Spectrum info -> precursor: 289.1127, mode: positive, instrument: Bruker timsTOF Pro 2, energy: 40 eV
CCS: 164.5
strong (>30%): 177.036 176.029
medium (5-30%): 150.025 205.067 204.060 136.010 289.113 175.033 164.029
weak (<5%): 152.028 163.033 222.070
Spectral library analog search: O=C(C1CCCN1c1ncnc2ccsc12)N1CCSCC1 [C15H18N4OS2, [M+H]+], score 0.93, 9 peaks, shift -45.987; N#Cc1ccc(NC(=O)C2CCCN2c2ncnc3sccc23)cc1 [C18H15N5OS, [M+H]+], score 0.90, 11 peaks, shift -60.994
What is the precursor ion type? [M+H]+
Proposed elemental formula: C14H16N4OS
Can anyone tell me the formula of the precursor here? C14H17N4OS+
Which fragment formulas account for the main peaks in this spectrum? 204.060 C10H10N3S+, 176.029 C8H6N3S+, 175.033 C9H7N2S+, 164.029 C7H6N3S+, 152.028 C6H6N3S+, 136.010 C6H4N2S+
Groups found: amide, pyrrolidine, thiophene, pyrimidine
Identify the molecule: N-cyclopropyl-1-{thieno[3,2-d]pyrimidin-4-yl}pyrrolidine-2-carboxamide
Please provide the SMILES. O=C(NC1CC1)C1CCCN1c1ncnc2ccsc12
